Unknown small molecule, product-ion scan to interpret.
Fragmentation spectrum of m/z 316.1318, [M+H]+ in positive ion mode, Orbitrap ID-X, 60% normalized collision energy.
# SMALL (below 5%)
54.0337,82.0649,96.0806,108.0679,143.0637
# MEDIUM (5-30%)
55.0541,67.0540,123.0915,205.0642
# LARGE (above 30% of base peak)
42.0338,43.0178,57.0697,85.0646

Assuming [M+H]+, subtracting the adduct gives 316.1318 - 1.0073 = 315.1245 Da for the neutral.
Tolerance 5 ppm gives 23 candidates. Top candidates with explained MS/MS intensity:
C14H14FN7O +0.4 ppm, 99%
C13H21N3O4S -2.4 ppm, 100%
C11H15F2N7O2 -3.2 ppm, 99%
C12H19FN5O2P -4.8 ppm, 99%
For C13H21N3O4S, m/z 143.0637 corresponds to C6H11N2S+; C14H14FN7O offers no such fragment.
Fragments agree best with C13H21N3O4S, which has 5 rings plus double bonds and a -2.4 ppm error.
Fragment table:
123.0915 C7H11N2+, loss of C6H11NO4S
85.0646 C5H9O+, loss of C8H13N3O3S
82.0649 C5H8N+, loss of C8H14N2O4S
67.0540 C5H7+, loss of C8H15N3O4S
57.0697 C4H9+, loss of C9H13N3O4S; butyl cation
55.0541 C4H7+, loss of C9H15N3O4S
54.0337 C3H4N+, loss of C10H18N2O4S
43.0178 C2H3O+, loss of C11H19N3O3S
42.0338 C2H4N+, loss of C11H18N2O4S
Fragment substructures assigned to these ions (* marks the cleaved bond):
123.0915 *c1cn(C)c(C(C)C)n1
85.0646 *C1OCCC1C
57.0697 *CCC(*)C
55.0541 *CCC(*)C
Correct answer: CC(C)c1nc(S(=O)(=O)NC(=O)C2OCCC2C)cn1C with formula C13H21N3O4S
